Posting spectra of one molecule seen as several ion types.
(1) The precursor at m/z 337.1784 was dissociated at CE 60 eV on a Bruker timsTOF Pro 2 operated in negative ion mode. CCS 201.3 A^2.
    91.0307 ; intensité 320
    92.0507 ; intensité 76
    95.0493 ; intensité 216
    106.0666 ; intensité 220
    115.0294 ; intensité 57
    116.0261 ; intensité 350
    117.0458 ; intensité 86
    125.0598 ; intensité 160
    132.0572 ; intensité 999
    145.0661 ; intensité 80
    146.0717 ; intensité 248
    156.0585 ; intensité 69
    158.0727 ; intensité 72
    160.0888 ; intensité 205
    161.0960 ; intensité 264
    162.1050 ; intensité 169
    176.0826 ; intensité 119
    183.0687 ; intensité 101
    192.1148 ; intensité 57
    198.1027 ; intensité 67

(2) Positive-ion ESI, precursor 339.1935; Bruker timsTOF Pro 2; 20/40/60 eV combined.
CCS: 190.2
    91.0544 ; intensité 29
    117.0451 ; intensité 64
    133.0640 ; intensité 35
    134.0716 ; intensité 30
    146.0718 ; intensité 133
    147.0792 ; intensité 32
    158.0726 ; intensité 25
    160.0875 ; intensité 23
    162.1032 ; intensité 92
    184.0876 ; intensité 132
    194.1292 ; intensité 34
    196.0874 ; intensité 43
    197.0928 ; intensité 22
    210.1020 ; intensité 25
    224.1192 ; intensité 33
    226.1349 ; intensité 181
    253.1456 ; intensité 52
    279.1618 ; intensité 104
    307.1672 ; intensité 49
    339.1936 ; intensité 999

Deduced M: 338.1857 from 337.1784 as [M-H]-; 338.1862 from 339.1935 as [M+H]+.
Question: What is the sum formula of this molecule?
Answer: C18H22N6O
Question: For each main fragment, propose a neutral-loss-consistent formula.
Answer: from the [M-H]- precursor, 146.0717 C8H8N3-, 132.0572 C7H6N3-, 116.0261 C6H2N3-, 106.0666 C7H8N-, 91.0307 C5H3N2-
Question: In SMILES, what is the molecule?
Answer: COCc1n[nH]c(C2CN(c3ccc(C#N)c(C)n3)CC2C2CC2)n1
